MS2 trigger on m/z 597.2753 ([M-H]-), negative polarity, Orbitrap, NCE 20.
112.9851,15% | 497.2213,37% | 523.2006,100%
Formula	C31H42N4O6S
Fragments	523.2006 C27H31N4O5S-; 497.2213 C26H33N4O4S-
Groups	amide, ketone, phenol, carbamate, benzene ring, pyrrolidine, thiazole
Name	cIAP1 ligand 1
Smiles	CC(C(=O)NC(C(=O)N1CCCC1c1nc(C(=O)c2cccc(O)c2)cs1)C1CCCCC1)N(C)C(=O)OC(C)(C)C
